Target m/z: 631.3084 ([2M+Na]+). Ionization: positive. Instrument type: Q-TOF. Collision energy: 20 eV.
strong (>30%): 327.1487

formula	C17H21FN2O2
